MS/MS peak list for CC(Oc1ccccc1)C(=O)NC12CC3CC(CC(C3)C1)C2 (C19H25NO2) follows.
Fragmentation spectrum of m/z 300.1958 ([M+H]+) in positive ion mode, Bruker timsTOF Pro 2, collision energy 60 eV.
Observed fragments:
77.0391[33] = C6H5+, 79.0549[44] = C6H7+, 81.0706[16] = C6H9+, 91.0548[29] = C7H7+, 93.0704[64] = C7H9+, 105.0704[5] = C8H9+, 107.0859[40] = C8H11+, 133.1019[2] = C10H13+, 135.1174[100] = C10H15+
